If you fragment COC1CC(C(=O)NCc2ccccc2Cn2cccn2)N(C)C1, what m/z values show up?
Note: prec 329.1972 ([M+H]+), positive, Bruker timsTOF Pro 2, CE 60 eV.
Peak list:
Dominant (30-100%) | 82.065 [C5H8N+]
Intermediate (5-30%) | 67.042 [C4H5N+] 114.091 [C6H12NO+]
Minor (0-5%) | 80.050 [C5H6N+]
Collision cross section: 175.0
